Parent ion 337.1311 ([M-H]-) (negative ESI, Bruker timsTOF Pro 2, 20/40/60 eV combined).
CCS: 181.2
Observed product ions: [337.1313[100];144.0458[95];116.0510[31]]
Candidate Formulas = C11H23F4N2O3P (+0.4 ppm), C17H26Cl2F2 (+1.2 ppm), C18H18N4O3 (+1.4 ppm), C17H22O7 (+5.4 ppm), C11H23N4O6P (+8.4 ppm); 56 CHNOPSFCl formulas within 10 ppm
Formula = C18H18N4O3
Smiles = Cn1nccc1C1OCCC1NC(=O)c1cc(O)nc2ccccc12
